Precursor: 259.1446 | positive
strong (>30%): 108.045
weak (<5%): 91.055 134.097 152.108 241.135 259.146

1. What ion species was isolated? [M+H]+
2. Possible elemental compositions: C8H18N8S (-0.7 ppm), C6H20FN6O2P (+1.5 ppm), C15H18N2O2 (+1.9 ppm), C13H23O3P (-4.5 ppm), C10H19ClN6 (+5.2 ppm); 13 CHNOPSFCl formulas within 10 ppm
3. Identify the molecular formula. C15H18N2O2
4. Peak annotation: 108.045 C6H6NO+
5. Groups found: amide; alcohol; benzene ring
6. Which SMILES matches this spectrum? Cc1[nH]ccc1C(=O)NC(CO)Cc1ccccc1
7. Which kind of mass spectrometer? Bruker timsTOF Pro 2
8. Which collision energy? 20 eV
9. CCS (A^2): 158.8
